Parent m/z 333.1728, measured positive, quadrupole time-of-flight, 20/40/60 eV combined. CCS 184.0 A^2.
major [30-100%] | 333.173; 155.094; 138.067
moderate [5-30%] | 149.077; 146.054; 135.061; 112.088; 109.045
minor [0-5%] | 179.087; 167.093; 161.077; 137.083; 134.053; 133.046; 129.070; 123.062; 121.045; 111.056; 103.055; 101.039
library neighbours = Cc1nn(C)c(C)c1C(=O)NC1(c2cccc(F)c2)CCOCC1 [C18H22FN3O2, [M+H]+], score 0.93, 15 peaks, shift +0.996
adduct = [M+H]+
neutral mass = 332.1649
candidate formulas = C17H21FN4O2 (+2.0 ppm), C16H26ClFN2O2 (-3.5 ppm), C9H26ClFN8S (-5.6 ppm), C11H26ClFN4O4 (+8.6 ppm); 40 CHNOPSFCl formulas within 10 ppm
formula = C17H21FN4O2
fragments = 149.077 C10H10F+, 146.054 C10H7F+, 135.061 C9H8F+, 112.088 C5H10N3+, 109.045 C7H6F+
diagnostic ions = 109.045 = fluorobenzyl
groups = amide; benzene ring; pyrazole; aryl fluoride
smiles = Cc1nn(C)c(N)c1C(=O)NC1(c2cccc(F)c2)CCOCC1
name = 5-amino-N-[4-(3-fluorophenyl)oxan-4-yl]-1,3-dimethyl-1H-pyrazole-4-carboxamide
